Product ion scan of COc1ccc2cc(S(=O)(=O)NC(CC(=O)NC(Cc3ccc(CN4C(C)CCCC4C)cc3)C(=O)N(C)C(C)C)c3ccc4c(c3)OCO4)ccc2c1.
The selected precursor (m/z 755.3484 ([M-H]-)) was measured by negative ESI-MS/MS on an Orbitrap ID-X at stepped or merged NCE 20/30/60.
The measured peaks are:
strong (>30%): 221.0270 313.1909
medium (5-30%): 58.0294 96.0087 97.0165 110.0971 157.0656 201.0789 386.2790 755.3462
weak (<5%): 143.0502 157.0529 236.0373 313.2323
